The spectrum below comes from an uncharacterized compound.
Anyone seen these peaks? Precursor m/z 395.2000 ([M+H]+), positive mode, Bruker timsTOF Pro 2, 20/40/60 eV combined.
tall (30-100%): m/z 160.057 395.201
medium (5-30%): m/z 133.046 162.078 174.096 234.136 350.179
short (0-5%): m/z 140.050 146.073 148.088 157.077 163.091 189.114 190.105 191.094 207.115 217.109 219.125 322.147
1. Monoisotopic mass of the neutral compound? 394.1917
2. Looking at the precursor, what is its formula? C21H24FN6O+
3. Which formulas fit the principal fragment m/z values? 350.179 C20H21FN5+, 322.147 C18H17FN5+, 234.136 C11H16N5O+, 219.125 C11H15N4O+, 160.057 C10H7FN+
4. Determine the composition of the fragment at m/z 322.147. C18H17FN5+
5. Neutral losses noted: CH3NO (formamide (or NH3 + CO)) to 350.179
6. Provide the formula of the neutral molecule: C21H23FN6O
7. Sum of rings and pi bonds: 13
8. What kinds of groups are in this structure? amide; secondary amine; aniline nitrogen; benzene ring; pyridine; pyrrolidine; pyrimidine
9. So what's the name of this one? 4-[(3R)-3-{[(8-fluoroquinolin-3-yl)methyl]amino}pyrrolidin-1-yl]-5,6-dimethylpyrimidine-2-carboxamide
10. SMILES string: c1(CNC2CCN(c3nc(C(N)=O)nc(C)c3C)C2)cnc2c(F)cccc2c1
